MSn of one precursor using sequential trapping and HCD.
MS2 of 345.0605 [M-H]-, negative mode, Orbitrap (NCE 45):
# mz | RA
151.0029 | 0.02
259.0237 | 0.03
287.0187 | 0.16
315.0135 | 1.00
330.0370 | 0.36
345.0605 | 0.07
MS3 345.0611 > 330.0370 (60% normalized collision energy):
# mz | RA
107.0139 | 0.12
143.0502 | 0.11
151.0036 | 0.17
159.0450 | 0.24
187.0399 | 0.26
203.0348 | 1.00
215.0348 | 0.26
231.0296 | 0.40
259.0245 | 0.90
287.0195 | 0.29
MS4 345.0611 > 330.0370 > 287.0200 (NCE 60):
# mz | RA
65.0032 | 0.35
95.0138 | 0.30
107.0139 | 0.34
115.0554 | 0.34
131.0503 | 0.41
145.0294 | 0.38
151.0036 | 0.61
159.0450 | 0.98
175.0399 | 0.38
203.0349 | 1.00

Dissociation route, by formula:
C17H13O8- -(CH3)-> C16H10O8- -(C2H3O)-> C14H7O7-
1. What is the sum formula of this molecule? C17H14O8
2. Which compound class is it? Phenylpropanoids and polyketides > Flavonoids
3. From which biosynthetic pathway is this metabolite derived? Shikimates and Phenylpropanoids / Flavonoids
4. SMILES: COc1cc(-c2oc3cc(O)cc(O)c3c(=O)c2O)cc(OC)c1O
5. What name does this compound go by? Syringetin
6. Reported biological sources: Pinus halepensis, Pinus brutia
